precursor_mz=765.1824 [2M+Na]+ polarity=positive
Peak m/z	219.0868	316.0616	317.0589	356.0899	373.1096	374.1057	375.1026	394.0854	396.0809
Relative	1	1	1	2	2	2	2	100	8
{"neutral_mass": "371.0958", "formula": "C17H22ClNO4S", "instrument": "Bruker timsTOF Pro 2", "collision_energy": "60 eV", "ccs": "261.7"}
